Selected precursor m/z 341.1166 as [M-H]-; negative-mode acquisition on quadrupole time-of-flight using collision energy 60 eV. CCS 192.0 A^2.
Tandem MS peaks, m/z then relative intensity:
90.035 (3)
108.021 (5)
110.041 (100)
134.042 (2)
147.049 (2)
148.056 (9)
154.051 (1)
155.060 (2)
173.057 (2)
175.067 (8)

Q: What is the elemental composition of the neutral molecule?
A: C16H15FN6O2
Q: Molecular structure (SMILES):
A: Cc1cc(C(=O)Nc2cnn(CC(N)=O)c2)nn1-c1ccc(F)cc1
